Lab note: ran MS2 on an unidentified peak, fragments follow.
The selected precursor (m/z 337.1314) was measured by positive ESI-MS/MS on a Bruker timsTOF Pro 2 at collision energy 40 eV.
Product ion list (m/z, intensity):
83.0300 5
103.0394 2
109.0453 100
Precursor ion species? [M+H]+
Predicted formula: C15H17FN4O4
SMILES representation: C(c1ccccc1F)n1nnc(NC(=O)C(C)(OC)C(=O)O)c1C
